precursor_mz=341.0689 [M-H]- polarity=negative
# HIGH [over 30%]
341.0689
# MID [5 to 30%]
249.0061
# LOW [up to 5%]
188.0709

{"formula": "C18H15ClN2O3", "precursor_ion": "C18H14ClN2O3-", "fragments": "249.0061 C11H6ClN2O3-", "smiles": "O=C(NN1C(=O)C2C3C=CC(C4CC34)C2C1=O)c1ccc(Cl)cc1", "instrument": "Orbitrap ID-X", "collision_energy": "NCE 20%"}
